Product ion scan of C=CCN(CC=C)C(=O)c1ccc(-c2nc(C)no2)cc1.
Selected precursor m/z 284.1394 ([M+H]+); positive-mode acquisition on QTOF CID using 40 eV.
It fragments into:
#Product m/z  INTENSITY (%)  label
74.0151  3  C6H2+
75.0229  13  C6H3+
83.0242  5  C3H3N2O+
90.0338  15
103.0181  100  C7H3O+
115.0545  4
118.0288  8
130.0289  4  C8H4NO+
131.0606  6  C8H7N2+
132.0208  11
143.0490  2  C10H7O+
146.0260  6
159.0557  67  C9H7N2O+
187.0508  61  C10H7N2O2+
